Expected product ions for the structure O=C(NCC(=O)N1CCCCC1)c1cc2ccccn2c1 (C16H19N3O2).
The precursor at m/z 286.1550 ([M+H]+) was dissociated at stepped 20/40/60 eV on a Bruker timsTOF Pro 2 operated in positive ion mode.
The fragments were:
* mass_to_charge: 86.0965; height: 0.483
* mass_to_charge: 89.0389; height: 0.167
* mass_to_charge: 116.0496; height: 0.580
* mass_to_charge: 144.0447; height: 1.000
* mass_to_charge: 173.0710; height: 0.086
* mass_to_charge: 201.0662; height: 0.143
CCS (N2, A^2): 169.8
